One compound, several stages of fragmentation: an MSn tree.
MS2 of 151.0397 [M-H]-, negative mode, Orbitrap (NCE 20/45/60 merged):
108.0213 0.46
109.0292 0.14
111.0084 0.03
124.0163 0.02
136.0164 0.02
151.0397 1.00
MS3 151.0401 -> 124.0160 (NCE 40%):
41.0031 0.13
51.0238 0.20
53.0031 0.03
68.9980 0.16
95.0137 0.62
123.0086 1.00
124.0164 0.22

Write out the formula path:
C8H7O3- -(C2H3)-> C6H4O3-
- Give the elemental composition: C8H8O3
- Can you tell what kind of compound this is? Organic oxygen compounds > Organooxygen compounds > Carbonyl compounds
- Putative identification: 3',4'-Dihydroxyacetophenone
- Elucidated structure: CC(=O)c1ccc(O)c(O)c1
- Occurrence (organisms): Picea obovata, Picea glauca
